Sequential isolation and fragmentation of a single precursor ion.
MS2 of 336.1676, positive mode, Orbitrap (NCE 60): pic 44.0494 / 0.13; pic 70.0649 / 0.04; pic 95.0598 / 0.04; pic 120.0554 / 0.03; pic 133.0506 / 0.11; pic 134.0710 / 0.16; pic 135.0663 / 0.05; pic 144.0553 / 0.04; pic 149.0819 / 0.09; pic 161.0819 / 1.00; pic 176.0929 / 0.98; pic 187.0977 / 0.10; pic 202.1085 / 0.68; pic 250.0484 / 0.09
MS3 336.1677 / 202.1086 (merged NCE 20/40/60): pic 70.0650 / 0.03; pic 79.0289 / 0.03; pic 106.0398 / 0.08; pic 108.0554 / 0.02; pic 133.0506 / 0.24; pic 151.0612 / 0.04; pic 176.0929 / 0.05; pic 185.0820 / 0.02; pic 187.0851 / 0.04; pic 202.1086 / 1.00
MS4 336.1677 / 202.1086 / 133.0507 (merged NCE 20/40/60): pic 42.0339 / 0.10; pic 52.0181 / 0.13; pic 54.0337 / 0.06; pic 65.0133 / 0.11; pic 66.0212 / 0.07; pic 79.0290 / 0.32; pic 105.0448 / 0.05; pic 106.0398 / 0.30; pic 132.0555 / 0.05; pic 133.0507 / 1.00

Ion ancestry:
C16H18N9+, minus C6H6N4 gives C10H12N5+, minus C4H7N gives C6H5N4+
ADDUCT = [M+H]+
FORMULA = C16H17N9
SMILES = Cn1cnc2c(N3CCN(c4ncnc5cc[nH]c45)CC3)ncnc21
